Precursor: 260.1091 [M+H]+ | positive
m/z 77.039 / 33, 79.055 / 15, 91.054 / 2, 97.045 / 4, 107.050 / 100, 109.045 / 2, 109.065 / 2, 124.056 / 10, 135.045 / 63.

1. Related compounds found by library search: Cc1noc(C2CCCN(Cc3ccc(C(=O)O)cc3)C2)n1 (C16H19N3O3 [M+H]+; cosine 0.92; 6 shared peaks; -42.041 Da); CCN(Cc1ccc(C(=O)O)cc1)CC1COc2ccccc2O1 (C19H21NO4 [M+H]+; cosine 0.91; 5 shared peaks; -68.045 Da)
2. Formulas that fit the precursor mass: C15H14FNO2 (+3.7 ppm), C7H19ClFN5S (-6.0 ppm), C10H15ClFN5 (+7.0 ppm); 16 CHNOPSFCl formulas within 10 ppm
3. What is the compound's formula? C15H14FNO2
4. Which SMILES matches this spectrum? Cc1cc(O)cc(C(=O)Nc2ccc(C)c(F)c2)c1
5. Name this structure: N-(3-fluoro-4-methylphenyl)-3-hydroxy-5-methylbenzamide
6. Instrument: Bruker timsTOF Pro 2
7. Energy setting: 40 eV
8. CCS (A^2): 162.5
